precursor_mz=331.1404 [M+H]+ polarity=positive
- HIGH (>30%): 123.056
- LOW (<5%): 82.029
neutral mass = 330.1328
candidate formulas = C16H18N4O4 (+1.0 ppm), C10H24Cl2N6O2 (-2.0 ppm), C9H15F5N8 (-2.6 ppm), C10H27N4O2PS2 (+5.5 ppm); 56 CHNOPSFCl formulas within 10 ppm
formula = C16H18N4O4
fragments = 123.056 C6H7N2O+
rdbe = 10
groups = carboxylic acid, amide, benzene ring, pyrazole
smiles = Cc1nn(C)cc1C(=O)Nc1ccc(C(=O)NCCC(=O)O)cc1
instrument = Bruker timsTOF Pro 2
collision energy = 60 eV
ccs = 187.2
